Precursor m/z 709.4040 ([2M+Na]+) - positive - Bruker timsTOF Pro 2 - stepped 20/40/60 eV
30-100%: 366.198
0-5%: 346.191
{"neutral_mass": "343.2071", "formula": "C17H27F2N3O2"}
